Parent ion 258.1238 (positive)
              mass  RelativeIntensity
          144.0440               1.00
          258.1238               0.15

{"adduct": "[M+H]+", "formula": "C14H15N3O2", "fragments": "144.0440 C9H6NO+", "smiles": "NC(=O)C1CCN(C(=O)c2ccc3[nH]ccc3c2)C1", "instrument": "Orbitrap ID-X", "collision_energy": "15% (normalized)"}
